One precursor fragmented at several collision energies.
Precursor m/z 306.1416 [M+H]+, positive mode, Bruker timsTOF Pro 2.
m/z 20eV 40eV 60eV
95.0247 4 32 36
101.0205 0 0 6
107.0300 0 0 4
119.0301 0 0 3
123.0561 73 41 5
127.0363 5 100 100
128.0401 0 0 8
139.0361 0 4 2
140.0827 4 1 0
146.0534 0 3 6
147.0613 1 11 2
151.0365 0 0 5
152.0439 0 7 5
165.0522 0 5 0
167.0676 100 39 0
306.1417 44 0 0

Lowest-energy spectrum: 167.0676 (C10H9F2+) on top. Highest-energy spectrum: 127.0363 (C7H5F2+) on top.
Formula	C16H17F2N3O
Smiles	C1CC1C(NC(=O)c1cnn(CC)c1)c1cc(F)ccc1F
